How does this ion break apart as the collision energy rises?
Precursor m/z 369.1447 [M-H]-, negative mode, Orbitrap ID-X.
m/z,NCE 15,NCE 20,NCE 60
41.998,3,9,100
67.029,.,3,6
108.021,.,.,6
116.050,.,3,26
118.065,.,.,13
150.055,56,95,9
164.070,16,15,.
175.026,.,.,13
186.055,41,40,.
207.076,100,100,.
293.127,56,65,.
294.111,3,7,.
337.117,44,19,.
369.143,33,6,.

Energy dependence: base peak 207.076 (C10H11N2O3-) at low CE -> 41.998 (CNO-) at high CE.
1. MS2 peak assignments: 337.117 C19H17N2O4-; 293.127 C18H17N2O2-; 207.076 C10H11N2O3-; 186.055 C11H8NO2-; 175.026 C9H5NO3-; 164.070 C9H10NO2-; 150.055 C8H8NO2-; 118.065 C8H8N-
2. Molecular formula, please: C20H22N2O5
3. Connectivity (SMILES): O(C)C(=O)C(Cc1ccccc1)NC(=O)CNC(=O)c1ccc(OC)cc1
